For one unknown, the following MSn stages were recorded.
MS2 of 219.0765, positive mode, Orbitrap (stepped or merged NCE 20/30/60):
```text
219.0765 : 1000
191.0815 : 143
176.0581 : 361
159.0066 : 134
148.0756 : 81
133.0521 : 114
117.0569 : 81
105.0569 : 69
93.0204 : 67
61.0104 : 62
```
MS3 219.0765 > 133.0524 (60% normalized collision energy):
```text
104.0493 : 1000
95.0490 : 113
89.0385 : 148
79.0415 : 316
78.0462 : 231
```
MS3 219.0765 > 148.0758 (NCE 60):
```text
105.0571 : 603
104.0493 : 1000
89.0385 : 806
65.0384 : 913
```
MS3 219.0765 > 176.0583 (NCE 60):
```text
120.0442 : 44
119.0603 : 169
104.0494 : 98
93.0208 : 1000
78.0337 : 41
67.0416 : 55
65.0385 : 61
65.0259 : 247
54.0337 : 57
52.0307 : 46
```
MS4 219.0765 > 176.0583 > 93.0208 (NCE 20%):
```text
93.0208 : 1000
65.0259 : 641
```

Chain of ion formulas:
C11H11N2O3+ -(C3H4NO2)-> C8H7NO+
C11H11N2O3+ -(C2HNO2)-> C9H10NO+
C11H11N2O3+ -(C2H3O)-> C9H8N2O2+
Adduct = [M+H-H2O]+
Formula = C11H12N2O4
Smiles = COc1ccc(C(=O)O)cc1N1CCNC1=O
